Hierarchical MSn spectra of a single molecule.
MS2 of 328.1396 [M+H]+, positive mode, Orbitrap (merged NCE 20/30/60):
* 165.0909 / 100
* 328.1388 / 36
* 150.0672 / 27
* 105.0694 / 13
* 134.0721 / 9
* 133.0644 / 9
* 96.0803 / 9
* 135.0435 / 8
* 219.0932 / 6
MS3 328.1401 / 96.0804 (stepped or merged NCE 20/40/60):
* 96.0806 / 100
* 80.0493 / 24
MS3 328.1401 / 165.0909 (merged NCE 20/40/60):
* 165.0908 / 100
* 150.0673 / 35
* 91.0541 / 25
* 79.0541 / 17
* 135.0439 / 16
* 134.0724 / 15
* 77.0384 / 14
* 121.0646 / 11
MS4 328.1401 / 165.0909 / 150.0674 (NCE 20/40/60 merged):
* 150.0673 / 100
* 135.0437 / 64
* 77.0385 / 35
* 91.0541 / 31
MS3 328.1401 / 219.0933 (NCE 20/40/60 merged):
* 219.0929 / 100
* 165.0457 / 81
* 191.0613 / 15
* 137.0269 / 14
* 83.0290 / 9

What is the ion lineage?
C16H18N5O3+, minus C6H5N5O gives C10H13O2+, minus CH3 gives C9H10O2+
1. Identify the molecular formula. C16H17N5O3
2. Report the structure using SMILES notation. COc1ccc(CCNC(=O)c2nc3ncccn3n2)cc1OC
